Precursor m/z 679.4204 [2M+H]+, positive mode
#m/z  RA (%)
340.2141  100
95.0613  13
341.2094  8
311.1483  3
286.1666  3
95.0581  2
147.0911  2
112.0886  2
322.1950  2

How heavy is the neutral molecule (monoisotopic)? 339.2059. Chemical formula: C19H25N5O. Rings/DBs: 10. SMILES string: Cn1cnc(CNC(=O)C2C3CCC2(c2ccnn2C2CCC2)C3)c1. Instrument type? Bruker timsTOF Pro 2. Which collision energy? 20/40/60 eV combined. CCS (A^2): 249.7.
